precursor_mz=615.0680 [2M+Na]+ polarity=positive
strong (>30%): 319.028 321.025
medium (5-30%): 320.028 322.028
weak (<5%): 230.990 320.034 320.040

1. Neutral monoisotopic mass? 296.0386
2. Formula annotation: C13H13ClN2O2S
3. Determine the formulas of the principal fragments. 319.028 C13H13ClN2NaO2S+
4. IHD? 8
5. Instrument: Bruker timsTOF Pro 2
6. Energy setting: 40 eV
